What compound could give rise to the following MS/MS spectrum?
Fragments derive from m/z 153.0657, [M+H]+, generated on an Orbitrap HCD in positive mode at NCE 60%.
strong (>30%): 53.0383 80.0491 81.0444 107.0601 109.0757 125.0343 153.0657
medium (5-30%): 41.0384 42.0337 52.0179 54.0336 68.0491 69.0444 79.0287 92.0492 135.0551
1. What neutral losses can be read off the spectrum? H2O (water) to 135.0551, C2H4 (ethylene) to 125.0343, CO2 (carbon dioxide) to 109.0757, CH2O2 (formic acid (or H2O + CO)) to 107.0601
2. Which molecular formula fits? C7H8N2O2
3. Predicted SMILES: O=C(O)c1cnc2n1CCC2
